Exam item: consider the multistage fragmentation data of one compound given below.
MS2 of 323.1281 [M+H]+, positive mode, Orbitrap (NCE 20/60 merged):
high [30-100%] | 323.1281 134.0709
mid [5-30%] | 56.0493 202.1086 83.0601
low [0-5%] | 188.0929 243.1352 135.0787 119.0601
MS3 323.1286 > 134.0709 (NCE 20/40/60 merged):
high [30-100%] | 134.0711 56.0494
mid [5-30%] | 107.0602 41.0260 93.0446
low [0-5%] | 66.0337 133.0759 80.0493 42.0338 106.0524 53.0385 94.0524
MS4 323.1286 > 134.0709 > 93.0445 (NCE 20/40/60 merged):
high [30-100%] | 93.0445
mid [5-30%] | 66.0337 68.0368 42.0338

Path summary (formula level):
C13H19N6O2S+ -(C6H11N3O2S)-> C7H8N3+ -(C2H3N)-> C5H5N2+
Formula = C13H18N6O2S
Smiles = Cc1nccn1-c1ccc(N2CCN(S(C)(=O)=O)CC2)nn1
